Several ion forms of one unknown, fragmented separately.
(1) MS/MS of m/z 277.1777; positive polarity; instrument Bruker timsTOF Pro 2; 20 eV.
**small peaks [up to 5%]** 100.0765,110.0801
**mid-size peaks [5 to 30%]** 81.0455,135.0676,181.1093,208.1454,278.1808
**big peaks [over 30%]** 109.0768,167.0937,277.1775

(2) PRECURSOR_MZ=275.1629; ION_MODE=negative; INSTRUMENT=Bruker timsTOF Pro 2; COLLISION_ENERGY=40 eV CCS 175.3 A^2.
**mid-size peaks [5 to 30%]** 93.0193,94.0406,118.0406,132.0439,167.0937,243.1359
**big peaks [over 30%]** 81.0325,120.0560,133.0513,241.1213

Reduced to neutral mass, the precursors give 276.1704 from 277.1777 as [M+H]+; 276.1702 from 275.1629 as [M-H]-.
Question: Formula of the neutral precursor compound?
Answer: C13H20N6O
Question: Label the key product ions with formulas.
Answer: from the [M+H]+ precursor, 208.1454 C11H18N3O+; 167.0937 C7H11N4O+; 135.0676 C6H7N4+; 109.0768 C6H9N2+; 81.0455 C4H5N2+
Question: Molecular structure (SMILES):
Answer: CCn1nccc1CN1CC(OC)CC1c1ncn[nH]1
